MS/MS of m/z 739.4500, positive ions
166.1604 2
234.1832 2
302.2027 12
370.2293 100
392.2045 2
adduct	[2M+H]+
neutral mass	369.2216
formula	C22H28FN3O
fragments	370.2293 C22H29FN3O+, 302.2027 C18H25FN3+
smiles	N#Cc1c(F)cccc1N1CCC(C2CCCCCN2C(=O)C2CC2)CC1
name	2-[4-(1-cyclopropanecarbonylazepan-2-yl)piperidin-1-yl]-6-fluorobenzonitrile
instrument	Bruker timsTOF Pro 2
collision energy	40 eV
ccs	254.4
